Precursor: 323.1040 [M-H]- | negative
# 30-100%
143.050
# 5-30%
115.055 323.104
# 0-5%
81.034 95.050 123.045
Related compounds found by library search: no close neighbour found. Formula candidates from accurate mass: C18H16N2O4 (+0.8 ppm), C11H22ClN4O3P (-1.6 ppm), C12H22Cl2N4O2 (-2.2 ppm), C13H17ClN6O2 (+3.5 ppm), C21H15F3 (-4.0 ppm); 29 CHNOPSFCl formulas within 5 ppm. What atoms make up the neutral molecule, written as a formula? C18H16N2O4. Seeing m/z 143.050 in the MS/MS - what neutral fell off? C8H8N2O3. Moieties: amide, benzene ring, furan. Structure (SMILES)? Cc1occc1C(=O)NNC(=O)COc1ccc2ccccc2c1. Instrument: Orbitrap ID-X, MSn scans merged into one pseudo-MS2. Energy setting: NCE 20/30/40/60 merged.
